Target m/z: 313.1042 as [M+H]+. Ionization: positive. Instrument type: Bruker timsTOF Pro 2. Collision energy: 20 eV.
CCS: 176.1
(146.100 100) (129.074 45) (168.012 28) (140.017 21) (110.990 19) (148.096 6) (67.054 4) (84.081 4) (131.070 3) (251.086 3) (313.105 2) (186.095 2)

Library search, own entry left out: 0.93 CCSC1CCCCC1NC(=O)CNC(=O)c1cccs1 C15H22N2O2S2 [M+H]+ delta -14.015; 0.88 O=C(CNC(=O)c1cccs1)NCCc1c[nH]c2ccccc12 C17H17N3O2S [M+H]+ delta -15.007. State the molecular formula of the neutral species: C14H20N2O2S2. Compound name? N-[2-(ethylsulfanyl)cyclopentyl]-2-[(thiophen-2-yl)formamido]acetamide. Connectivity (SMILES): CCSC1CCCC1NC(=O)CNC(=O)c1cccs1.
